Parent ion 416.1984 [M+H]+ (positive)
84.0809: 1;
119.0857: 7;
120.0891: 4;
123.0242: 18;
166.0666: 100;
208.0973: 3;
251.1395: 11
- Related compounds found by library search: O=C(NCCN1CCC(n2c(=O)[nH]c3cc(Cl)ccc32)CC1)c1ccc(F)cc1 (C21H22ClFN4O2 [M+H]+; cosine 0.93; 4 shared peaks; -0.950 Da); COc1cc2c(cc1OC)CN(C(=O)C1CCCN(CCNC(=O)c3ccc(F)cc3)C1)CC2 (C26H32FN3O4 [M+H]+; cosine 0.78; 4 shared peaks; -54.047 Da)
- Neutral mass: 415.1907
- Which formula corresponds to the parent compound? C22H26FN3O4
- What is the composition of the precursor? C22H27FN3O4+
- Major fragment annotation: 251.1395 C13H19N2O3+, 208.0973 C11H14NO3+, 166.0666 C9H9FNO+, 123.0242 C7H4FO+
- Predicted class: Organoheterocyclic compounds > Diazinanes > Piperazines
- What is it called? Flesinoxan
- Structure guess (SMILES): O=C(NCCN1CCN(c2cccc3c2OCC(CO)O3)CC1)c1ccc(F)cc1
- Instrument: Orbitrap ID-X
- Energy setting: NCE 45%
